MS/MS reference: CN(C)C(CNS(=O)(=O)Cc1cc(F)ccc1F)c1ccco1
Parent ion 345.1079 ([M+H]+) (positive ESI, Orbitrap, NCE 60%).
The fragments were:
major (over 30%): 127.0350 | moderate (5 to 30%): 46.0649	80.0491	109.0519 | minor (up to 5%): 81.0331	193.0457
